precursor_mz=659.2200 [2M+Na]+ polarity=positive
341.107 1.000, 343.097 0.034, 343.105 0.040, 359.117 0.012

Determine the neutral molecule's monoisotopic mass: 318.1150. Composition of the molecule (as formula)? C15H18N4O2S. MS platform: Bruker timsTOF Pro 2. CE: 20 eV. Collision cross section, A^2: 257.3.
